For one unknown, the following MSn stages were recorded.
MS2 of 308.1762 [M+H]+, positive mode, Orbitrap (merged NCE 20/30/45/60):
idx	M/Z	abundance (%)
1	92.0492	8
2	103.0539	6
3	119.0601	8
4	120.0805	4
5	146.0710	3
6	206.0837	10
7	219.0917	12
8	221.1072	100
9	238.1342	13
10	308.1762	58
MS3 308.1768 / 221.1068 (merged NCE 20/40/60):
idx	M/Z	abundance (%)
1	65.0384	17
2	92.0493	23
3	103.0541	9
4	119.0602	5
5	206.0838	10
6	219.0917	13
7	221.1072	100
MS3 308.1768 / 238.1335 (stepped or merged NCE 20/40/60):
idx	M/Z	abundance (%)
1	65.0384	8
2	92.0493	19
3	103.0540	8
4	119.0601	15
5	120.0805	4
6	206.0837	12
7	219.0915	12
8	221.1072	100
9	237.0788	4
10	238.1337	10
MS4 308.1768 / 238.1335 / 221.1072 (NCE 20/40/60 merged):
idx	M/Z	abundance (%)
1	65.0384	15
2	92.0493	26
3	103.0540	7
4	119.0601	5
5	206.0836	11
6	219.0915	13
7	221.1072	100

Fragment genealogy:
C19H22N3O+, minus C4H9NO gives C15H13N2+
C19H22N3O+, minus C4H6O gives C15H16N3+, minus H3N gives C15H13N2+
Provide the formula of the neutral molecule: C19H21N3O
Annotated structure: CC(C)C(=O)NC(Cc1ccccc1)c1nc2ccccc2[nH]1
What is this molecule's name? N-[1-(1H-benzimidazol-2-yl)-2-phenylethyl]-2-methylpropanamide
